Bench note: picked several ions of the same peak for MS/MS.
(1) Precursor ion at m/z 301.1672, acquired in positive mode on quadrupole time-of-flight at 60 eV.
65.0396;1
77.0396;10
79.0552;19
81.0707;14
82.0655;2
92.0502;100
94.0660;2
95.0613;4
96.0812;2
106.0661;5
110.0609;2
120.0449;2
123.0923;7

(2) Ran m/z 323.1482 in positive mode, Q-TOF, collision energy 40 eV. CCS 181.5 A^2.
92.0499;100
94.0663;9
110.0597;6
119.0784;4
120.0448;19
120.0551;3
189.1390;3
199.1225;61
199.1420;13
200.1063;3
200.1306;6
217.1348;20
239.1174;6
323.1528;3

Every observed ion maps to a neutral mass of 300.1599 from 301.1672 as [M+H]+; 300.1590 from 323.1482 as [M+Na]+.
Formula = C16H20N4O2
Fragments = from the [M+H]+ precursor, 123.0923 C7H11N2+; 92.0502 C6H6N+; 81.0707 C6H9+; 79.0552 C6H7+; 77.0396 C6H5+
Smiles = Cc1cccc(C(=O)NC2(c3noc(C)n3)CCCCC2)n1
Name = 6-methyl-N-[1-(5-methyl-1,2,4-oxadiazol-3-yl)cyclohexyl]pyridine-2-carboxamide
